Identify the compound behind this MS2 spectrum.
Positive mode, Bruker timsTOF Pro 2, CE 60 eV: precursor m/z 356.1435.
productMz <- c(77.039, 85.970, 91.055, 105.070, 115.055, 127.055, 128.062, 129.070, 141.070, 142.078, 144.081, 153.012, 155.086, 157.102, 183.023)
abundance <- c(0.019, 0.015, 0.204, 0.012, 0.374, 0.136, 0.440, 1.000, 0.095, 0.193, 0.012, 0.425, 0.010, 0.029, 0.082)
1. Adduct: [M+H]+
2. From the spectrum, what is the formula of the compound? C19H21N3O2S
3. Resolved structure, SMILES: O=C(Nc1nc2c(s1)COCC2)N1Cc2ccccc2C2(CCC2)C1
